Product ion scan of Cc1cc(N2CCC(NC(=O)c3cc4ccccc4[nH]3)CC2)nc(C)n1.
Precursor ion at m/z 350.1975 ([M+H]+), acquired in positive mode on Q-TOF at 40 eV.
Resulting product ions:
strong (>30%): 207.1612
medium (5-30%): 136.0880 144.0455 190.1346 233.1408 350.1989
weak (<5%): 109.0770 162.1035
